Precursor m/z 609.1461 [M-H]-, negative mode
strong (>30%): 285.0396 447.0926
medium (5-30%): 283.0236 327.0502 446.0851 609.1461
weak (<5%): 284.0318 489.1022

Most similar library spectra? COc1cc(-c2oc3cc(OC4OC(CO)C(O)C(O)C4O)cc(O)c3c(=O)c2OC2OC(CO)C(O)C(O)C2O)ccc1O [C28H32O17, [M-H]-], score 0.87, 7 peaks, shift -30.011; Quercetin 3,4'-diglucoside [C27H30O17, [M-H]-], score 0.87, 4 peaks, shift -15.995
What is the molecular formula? C27H30O16
Assign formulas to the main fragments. 447.0926 C21H19O11-, 446.0851 C21H18O11-, 327.0502 C17H11O7-, 285.0396 C15H9O6-, 283.0236 C15H7O6-
Name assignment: Kaempferol 3,7-diglucoside
Output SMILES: O=c1c(OC2OC(CO)C(O)C(O)C2O)c(-c2ccc(O)cc2)oc2cc(OC3OC(CO)C(O)C(O)C3O)cc(O)c12
Biological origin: Vicia faba, Trigonella foenum-graecum and 12 more
MS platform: Orbitrap ID-X
Collision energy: 30% (normalized)
